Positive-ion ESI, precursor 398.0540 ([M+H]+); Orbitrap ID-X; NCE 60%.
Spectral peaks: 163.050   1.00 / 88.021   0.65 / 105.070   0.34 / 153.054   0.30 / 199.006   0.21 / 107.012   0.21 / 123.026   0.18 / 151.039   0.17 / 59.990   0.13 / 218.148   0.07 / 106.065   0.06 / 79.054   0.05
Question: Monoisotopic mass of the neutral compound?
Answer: 397.0476
Question: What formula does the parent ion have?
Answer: C17H20NO4S3+
Question: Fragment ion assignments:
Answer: 199.006 C8H7O4S+, 107.012 C6H3O2+, 88.021 C3H6NS+
Question: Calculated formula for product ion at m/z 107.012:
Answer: C6H3O2+
Question: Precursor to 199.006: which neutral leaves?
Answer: C9H13NS2
Question: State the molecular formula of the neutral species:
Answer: C17H19NO4S3
Question: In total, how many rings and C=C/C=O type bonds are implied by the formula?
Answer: 9
Question: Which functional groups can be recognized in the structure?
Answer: sulfonamide, thioether, benzene ring, thiophene
Question: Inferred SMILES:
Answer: O=S(=O)(c1ccc2c(c1)OCCO2)N1CCSC(c2cccs2)CC1
